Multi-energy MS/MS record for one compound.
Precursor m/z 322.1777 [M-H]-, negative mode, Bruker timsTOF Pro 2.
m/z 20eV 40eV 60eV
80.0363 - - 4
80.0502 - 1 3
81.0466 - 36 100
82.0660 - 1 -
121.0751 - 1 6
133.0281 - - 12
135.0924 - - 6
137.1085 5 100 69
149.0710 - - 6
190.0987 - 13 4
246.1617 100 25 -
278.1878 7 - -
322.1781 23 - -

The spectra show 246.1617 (C14H20N3O-) as the strongest signal at low energy, with 81.0466 (C4H5N2-) taking its place at high energy.
{"fragments": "246.1617 C14H20N3O-; 190.0987 C10H12N3O-; 137.1085 C8H13N2-; 81.0466 C4H5N2-", "formula": "C16H25N3O4", "smiles": "COC1CC(CC(=O)O)N(C(=O)c2cnn(CC(C)C)c2C)C1"}
